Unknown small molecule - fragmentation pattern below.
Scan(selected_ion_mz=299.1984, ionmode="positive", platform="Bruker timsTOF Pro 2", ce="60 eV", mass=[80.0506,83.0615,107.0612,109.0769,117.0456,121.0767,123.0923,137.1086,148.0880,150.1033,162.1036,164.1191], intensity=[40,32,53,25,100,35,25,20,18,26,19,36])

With [M+H]+ as the ion type, we get M = 299.1984 - 1.0073 = 298.1911.
16 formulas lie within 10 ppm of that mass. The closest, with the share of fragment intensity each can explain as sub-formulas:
C16H22N6 +1.8 ppm, 100%
C13H23FN6O -2.1 ppm, 77%
C13H26N6S -9.5 ppm, 77%
C16H22N6 was retained as the molecular formula: +1.8 ppm, RDBE 9, best fragment agreement.
Peak-by-peak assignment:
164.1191 C9H14N3+, loss of C7H9N3
150.1033 C8H12N3+, loss of C8H11N3
121.0767 C7H9N2+, loss of C9H14N4
117.0456 C7H5N2+, loss of C9H18N4
107.0612 C6H7N2+, loss of C10H16N4
83.0615 C4H7N2+, loss of C12H16N4
80.0506 C5H6N+, loss of C11H17N5
Solution: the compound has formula C16H22N6 and SMILES CCc1nc(C)cc(N2CCN(c3ccc(N)nc3)CC2)n1.
Isomers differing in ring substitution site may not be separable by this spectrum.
